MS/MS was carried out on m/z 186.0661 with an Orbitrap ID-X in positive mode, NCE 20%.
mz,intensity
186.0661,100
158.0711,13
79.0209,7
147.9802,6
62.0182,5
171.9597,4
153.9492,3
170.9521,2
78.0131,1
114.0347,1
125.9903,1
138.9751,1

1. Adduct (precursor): [M+H-H2O]+
2. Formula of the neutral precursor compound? C10H9N3O2
3. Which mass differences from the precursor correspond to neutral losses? CO (carbon monoxide) to 158.0711
4. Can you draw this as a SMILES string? Cc1cc(C(=O)O)nn1-c1ccccn1
